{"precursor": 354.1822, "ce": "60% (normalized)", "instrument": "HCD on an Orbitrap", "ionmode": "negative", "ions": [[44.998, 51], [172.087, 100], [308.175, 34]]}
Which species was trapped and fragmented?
[M+HCOO]-
Formula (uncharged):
C19H23N3O
What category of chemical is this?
Diazanaphthalenes / Benzodiazines
Inferred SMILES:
Cc1nc2ccc(NC(=O)CC3CC4CCC3C4)cc2nc1C
